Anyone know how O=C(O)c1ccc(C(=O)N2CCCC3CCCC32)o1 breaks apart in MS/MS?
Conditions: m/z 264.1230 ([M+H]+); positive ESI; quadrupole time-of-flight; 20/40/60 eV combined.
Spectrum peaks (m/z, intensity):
picco 67.055 int. 217 C5H7+; picco 79.055 int. 47 C6H7+; picco 81.070 int. 67 C6H9+;
picco 95.013 int. 143 C5H3O2+; picco 109.102 int. 253 C8H13+; picco 139.003 int. 789 C6H3O4+;
picco 156.030 int. 282 C6H6NO4+; picco 168.030 int. 235 C7H6NO4+; picco 264.124 int. 1000 C14H18NO4+
CCS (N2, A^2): 160.8
